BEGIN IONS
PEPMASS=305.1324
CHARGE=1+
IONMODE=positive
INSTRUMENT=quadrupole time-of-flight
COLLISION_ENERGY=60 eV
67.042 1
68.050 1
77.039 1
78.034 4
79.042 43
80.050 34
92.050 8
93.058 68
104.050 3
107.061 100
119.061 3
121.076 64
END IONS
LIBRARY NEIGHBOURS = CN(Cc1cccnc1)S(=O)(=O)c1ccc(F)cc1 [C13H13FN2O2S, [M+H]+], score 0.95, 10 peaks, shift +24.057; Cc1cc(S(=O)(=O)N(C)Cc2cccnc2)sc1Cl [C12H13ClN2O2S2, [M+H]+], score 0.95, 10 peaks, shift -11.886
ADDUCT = [M+H]+
NEUTRAL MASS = 304.1245
CANDIDATE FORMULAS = C16H20N2O2S (+1.9 ppm), C13H18F2N2O4 (+5.5 ppm), C16H17FN2O3 (+9.2 ppm); 42 CHNOPSFCl formulas within 10 ppm
FORMULA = C16H20N2O2S
PRECURSOR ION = C16H21N2O2S+
SMILES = Cc1cc(C)c(S(=O)(=O)N(C)Cc2cccnc2)c(C)c1
